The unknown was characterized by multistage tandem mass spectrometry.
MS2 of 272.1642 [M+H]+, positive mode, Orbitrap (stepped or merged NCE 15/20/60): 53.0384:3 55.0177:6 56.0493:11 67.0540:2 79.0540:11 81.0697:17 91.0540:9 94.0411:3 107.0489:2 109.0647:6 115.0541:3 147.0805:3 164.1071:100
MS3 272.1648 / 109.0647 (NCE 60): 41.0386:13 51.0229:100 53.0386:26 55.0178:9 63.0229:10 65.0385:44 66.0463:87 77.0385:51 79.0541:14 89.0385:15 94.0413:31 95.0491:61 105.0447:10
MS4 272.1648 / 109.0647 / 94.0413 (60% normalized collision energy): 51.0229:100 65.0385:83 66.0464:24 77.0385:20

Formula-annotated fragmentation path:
C17H22NO2+, minus C10H13NO gives C7H9O+, minus CH3 gives C6H6O+
Candidate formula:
C17H21NO2
Q: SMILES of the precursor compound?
COc1ccc(C2(NC(=O)C3CC3C3CC3)CC2)cc1
